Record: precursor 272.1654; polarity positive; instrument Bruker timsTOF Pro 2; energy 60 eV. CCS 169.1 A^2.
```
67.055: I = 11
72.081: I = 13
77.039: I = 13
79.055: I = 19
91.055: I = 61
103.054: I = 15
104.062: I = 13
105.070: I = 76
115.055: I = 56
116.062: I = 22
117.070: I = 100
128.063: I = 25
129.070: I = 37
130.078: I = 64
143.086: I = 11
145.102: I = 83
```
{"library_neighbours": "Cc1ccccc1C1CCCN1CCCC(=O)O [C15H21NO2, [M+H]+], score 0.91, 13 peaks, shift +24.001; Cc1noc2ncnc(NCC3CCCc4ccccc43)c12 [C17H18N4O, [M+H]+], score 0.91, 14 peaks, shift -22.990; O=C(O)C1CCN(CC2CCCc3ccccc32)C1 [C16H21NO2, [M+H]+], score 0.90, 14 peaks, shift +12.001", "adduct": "[M+H-NH3]+", "neutral_mass": "288.1838", "candidate_formulas": "C14H25FN2O3 (-0.9 ppm), C15H29O3P (-2.6 ppm), C17H24N2O2 (+3.1 ppm), C10H21FN8O (+8.5 ppm), C14H28N2O2S (-8.6 ppm); 11 CHNOPSFCl formulas within 10 ppm", "formula": "C17H24N2O2", "fragments": "145.102 C11H13+, 130.078 C10H10+, 117.070 C9H9+, 105.070 C8H9+, 91.055 C7H7+", "smiles": "CC(C)(CNC(=O)Cc1ccc2c(c1)CCCC2)C(N)=O"}
